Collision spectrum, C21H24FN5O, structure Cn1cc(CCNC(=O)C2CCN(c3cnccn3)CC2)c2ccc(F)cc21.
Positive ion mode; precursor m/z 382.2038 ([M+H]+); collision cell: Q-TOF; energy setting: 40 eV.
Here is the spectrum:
M/Z: 108.0566, 134.0722, 146.0721, 160.0881, 161.0647, 162.1036, 172.0878, 176.0878, 190.0985
intensity: 718, 132, 27, 20, 91, 712, 82, 999, 699
